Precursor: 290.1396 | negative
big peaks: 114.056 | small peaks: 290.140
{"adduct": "[M-H]-", "formula": "C16H21NO4", "fragments": "114.056 C5H8NO2-", "smiles": "C(=O)(Cc1ccccc1OC(C)C)N1CCCC1C(=O)O", "name": "1-{2-[2-(propan-2-yloxy)phenyl]acetyl}pyrrolidine-2-carboxylic acid", "instrument": "Bruker timsTOF Pro 2", "collision_energy": "stepped 20/40/60 eV", "ccs": "181.7"}
